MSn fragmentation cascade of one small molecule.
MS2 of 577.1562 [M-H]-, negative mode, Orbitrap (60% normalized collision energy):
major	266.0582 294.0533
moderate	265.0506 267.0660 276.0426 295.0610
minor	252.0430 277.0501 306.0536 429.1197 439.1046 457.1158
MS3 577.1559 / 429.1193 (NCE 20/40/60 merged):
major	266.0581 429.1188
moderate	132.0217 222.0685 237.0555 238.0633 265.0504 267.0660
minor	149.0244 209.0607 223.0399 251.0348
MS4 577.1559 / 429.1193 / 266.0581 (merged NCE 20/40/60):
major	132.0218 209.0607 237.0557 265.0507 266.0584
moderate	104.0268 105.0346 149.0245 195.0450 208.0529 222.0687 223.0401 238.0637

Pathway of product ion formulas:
C27H29O14-, minus C5H8O5 gives C22H21O9-, minus C6H11O5 gives C16H10O4-
{"formula": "C27H30O14", "class": "Phenylpropanoids and polyketides > Isoflavonoids", "smiles": "c1cc(-c2coc3c(C4OC(CO)C(O)C(O)C4O)c(O)ccc3c2=O)ccc1OC1OC(CO)C(O)C(O)C1O"}
